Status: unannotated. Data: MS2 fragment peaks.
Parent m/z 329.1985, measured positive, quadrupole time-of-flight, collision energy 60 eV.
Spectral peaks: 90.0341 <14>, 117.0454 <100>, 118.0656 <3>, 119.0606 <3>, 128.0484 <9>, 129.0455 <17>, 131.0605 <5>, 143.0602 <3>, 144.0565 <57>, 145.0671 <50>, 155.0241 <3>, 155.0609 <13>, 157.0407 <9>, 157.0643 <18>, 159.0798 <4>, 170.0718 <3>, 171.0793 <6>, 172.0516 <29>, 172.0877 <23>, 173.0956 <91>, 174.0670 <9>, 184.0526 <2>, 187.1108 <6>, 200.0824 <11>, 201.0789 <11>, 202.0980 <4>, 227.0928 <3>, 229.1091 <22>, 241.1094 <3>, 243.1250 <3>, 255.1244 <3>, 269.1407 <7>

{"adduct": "[M+H]+", "formula": "C18H24N4O2", "groups": "amide; aniline nitrogen; benzene ring; pyrrolidine; pyrimidine", "smiles": "CCNc1ncnc2cc(C(=O)N3CCC(COCC)C3)ccc12"}
